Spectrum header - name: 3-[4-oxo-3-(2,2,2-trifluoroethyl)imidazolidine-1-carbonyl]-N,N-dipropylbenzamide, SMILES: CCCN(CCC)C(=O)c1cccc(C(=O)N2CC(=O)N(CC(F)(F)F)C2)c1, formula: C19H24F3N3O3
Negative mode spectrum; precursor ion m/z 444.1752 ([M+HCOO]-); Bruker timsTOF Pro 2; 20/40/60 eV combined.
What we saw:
strong (>30%): 273.1611 [C16H21N2O2-]
medium (5-30%): 119.0497 271.1463 329.1494 378.1566 398.1653
weak (<5%): 103.9951 [C3F2NO-] 144.0456 [C9H6NO-] 145.0530 [C9H7NO-] 204.1405 272.1538 287.1391 [C16H19N2O3-] 309.1457 398.1778 444.1707
